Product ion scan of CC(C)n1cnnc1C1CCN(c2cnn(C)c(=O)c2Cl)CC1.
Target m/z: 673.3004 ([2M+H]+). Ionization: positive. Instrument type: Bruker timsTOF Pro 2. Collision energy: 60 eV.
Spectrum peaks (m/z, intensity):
strong (>30%): 295.108 [C12H16ClN6O+]
medium (5-30%): 259.128 [C12H15N6O+]
